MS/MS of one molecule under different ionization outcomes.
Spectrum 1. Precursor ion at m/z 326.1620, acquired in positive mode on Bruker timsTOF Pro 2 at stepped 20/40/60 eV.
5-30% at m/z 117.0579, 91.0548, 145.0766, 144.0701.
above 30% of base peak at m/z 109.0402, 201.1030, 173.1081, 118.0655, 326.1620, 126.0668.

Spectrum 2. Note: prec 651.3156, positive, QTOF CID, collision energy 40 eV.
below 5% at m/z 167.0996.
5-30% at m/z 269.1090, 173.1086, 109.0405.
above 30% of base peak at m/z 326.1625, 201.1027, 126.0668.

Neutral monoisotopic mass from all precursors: 325.1547 from 326.1620 as [M+H]+, 325.1542 from 651.3156 as [2M+H]+.
Elemental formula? C17H19N5O2
Fragment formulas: from the [M+H]+ precursor, 201.1030 C12H13N2O+, 173.1081 C11H13N2+, 126.0668 C5H8N3O+, 118.0655 C8H8N+, 109.0402 C5H5N2O+
Proposed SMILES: Cn1cnc(C(=O)NC2CC(=O)N(C3CC3)C2c2cccnc2)c1
